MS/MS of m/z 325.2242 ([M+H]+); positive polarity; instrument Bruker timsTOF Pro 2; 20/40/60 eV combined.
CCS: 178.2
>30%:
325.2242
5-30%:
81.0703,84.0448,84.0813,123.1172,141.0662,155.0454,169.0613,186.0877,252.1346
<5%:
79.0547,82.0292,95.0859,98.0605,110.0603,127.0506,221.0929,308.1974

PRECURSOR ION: C16H29N4O3+
FRAGMENTS: 252.1346 C12H18N3O3+; 186.0877 C7H12N3O3+; 141.0662 C6H9N2O2+; 123.1172 C9H15+; 84.0813 C5H10N+
DIAGNOSTIC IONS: 84.0813 = tetrahydropyridinium (piperidine type)
FORMULA: C16H28N4O3
SMILES: CN1C(=O)CCC(NC(=O)NC2CC(C)(C)NC(C)(C)C2)C1=O
